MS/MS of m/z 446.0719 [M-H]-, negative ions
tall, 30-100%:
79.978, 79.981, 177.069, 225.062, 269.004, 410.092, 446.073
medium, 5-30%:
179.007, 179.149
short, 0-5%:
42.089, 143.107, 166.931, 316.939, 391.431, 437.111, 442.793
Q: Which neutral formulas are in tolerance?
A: C18H23Cl2N3O4S (+1.2 ppm), C23H12F3N5S (+5.9 ppm), C14H18F5N5O2S2 (-6.8 ppm); 315 CHNOPSFCl formulas within 10 ppm
Q: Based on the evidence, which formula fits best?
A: C18H23Cl2N3O4S
Q: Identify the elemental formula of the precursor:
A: C18H22Cl2N3O4S-
Q: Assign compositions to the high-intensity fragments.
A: 410.092 C18H21ClN3O4S-, 79.981 H2NO2S-
Q: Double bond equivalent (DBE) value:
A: 8
Q: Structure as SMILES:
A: NS(=O)(=O)CC1CCCN(C(=O)C2CCCN2C(=O)c2cc(Cl)cc(Cl)c2)C1
Q: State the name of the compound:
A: {1-[1-(3,5-dichlorobenzoyl)pyrrolidine-2-carbonyl]piperidin-3-yl}methanesulfonamide
Q: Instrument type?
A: Bruker timsTOF Pro 2
Q: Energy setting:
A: 40 eV
Q: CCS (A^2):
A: 210.0
